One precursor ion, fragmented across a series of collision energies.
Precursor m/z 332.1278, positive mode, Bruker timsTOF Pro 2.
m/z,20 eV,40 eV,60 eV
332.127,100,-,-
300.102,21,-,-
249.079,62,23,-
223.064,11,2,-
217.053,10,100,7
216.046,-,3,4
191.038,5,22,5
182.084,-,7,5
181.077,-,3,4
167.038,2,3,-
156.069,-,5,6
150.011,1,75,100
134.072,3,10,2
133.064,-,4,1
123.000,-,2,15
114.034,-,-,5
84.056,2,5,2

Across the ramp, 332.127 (C16H19ClN5O+) is the base peak at the low end and 150.011 (C8H5ClN+) at the high end.
Anyone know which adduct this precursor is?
[M+H]+
Chemical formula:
C16H18ClN5O
Best-matching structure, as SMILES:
COC1CC(c2nc(C)n[nH]2)N(Cc2ccc(Cl)cc2C#N)C1
Molecule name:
5-chloro-2-{[(2S,4R)-4-methoxy-2-(3-methyl-1H-1,2,4-triazol-5-yl)pyrrolidin-1-yl]methyl}benzonitrile
